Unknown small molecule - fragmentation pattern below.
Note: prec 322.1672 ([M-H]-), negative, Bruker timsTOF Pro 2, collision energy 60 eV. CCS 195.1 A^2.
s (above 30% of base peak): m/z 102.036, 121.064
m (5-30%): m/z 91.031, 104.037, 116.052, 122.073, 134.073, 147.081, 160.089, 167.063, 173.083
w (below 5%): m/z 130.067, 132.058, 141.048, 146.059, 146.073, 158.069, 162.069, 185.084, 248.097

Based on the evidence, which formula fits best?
C18H21N5O
Assigned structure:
COC1CC(c2nc(C3CC3)n[nH]2)N(Cc2cccc(C#N)c2)C1
